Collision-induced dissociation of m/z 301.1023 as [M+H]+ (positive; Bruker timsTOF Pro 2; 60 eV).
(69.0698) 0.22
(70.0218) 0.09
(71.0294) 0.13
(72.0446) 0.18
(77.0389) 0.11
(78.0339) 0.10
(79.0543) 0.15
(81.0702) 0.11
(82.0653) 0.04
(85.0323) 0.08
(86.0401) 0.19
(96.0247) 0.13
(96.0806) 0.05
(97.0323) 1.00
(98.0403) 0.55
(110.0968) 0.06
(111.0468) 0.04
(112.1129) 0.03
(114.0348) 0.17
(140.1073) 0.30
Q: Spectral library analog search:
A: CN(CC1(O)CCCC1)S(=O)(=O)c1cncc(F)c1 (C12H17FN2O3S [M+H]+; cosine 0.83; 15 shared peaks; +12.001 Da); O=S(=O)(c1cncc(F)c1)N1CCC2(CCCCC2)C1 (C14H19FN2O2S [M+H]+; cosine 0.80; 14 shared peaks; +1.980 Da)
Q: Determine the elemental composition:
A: C13H17FN2O3S
Q: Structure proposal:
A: O=S(=O)(c1cncc(F)c1)N1CCOC2CCCCC21
